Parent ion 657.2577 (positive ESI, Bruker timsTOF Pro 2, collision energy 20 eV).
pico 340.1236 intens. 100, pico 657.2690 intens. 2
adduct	[2M+Na]+
formula	C17H17F2N3O
precursor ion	C34H34F4N6NaO2+
